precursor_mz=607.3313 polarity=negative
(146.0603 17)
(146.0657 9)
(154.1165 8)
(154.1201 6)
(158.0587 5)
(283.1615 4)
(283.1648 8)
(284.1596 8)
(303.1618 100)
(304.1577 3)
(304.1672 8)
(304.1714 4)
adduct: [2M-H]-
formula: C16H21FN4O
rdbe: 8
instrument: Bruker timsTOF Pro 2
collision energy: 20/40/60 eV combined
ccs: 243.5
